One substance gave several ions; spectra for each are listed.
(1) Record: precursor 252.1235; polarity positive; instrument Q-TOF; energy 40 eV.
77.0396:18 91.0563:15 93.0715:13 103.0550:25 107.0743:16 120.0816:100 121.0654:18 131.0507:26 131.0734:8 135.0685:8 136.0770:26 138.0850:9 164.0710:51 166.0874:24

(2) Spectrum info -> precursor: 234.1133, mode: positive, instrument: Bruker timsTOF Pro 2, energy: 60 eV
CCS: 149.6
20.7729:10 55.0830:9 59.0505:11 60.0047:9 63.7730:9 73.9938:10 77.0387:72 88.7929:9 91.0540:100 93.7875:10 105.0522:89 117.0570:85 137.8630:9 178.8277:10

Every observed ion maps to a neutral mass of 251.1162 from 252.1235 as [M+H]+; 251.1166 from 234.1133 as [M+H-H2O]+.
FORMULA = C13H17NO4
FRAGMENTS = from the [M+H]+ precursor, 164.0710 C9H10NO2+; 136.0770 C8H10NO+; 131.0507 C9H7O+; 120.0816 C8H10N+; 103.0550 C8H7+
SMILES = COCCC(=O)Nc1cc(C(=O)O)c(C)cc1C
NAME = 5-(3-methoxypropanamido)-2,4-dimethylbenzoic acid
